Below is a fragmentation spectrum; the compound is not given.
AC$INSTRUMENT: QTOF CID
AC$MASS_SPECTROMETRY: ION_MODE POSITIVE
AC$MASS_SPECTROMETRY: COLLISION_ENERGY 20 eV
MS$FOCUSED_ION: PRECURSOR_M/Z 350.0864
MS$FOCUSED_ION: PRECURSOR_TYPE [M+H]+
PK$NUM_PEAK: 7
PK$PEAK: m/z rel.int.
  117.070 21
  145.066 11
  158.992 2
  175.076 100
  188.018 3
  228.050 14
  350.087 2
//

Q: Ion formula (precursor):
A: C17H17FNO4S+
Q: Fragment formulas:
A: 228.050 C10H11FNO2S+; 117.070 C9H9+
Q: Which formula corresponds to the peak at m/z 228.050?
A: C10H11FNO2S+
Q: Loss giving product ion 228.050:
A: C7H6O2
Q: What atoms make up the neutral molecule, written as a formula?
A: C17H16FNO4S
Q: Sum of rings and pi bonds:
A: 10
Q: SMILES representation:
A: O=S(=O)(c1cccc(F)c1)N1CCCC1c1ccc2c(c1)OCO2
